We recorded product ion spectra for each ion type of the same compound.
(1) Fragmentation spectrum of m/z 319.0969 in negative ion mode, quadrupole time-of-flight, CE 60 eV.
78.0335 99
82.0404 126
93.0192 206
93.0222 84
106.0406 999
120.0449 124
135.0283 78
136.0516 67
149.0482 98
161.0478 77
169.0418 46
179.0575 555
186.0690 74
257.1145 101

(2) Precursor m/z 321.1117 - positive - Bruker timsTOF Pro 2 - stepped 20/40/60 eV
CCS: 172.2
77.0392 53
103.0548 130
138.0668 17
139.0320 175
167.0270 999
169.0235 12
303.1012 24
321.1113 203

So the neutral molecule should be 320.1042 from 319.0969 as [M-H]-, 320.1044 from 321.1117 as [M+H]+.
Elemental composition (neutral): C15H17ClN4O2
Formula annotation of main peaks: from the [M+H]+ precursor, 167.0270 C9H8ClO+; 139.0320 C8H8Cl+; 103.0548 C8H7+; 77.0392 C6H5+
What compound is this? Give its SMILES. Cc1cc(Cl)c(C(=O)NC2CCOC2c2ncn[nH]2)cc1C
What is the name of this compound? 2-chloro-4,5-dimethyl-N-[(2R,3S)-2-(1H-1,2,4-triazol-5-yl)oxolan-3-yl]benzamide
